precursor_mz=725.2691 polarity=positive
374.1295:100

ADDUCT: [2M+Na]+
FORMULA: C17H19F2N3O3
PRECURSOR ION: C34H38F4N6NaO6+
INSTRUMENT: Bruker timsTOF Pro 2
COLLISION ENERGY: stepped 20/40/60 eV
CCS: 253.4
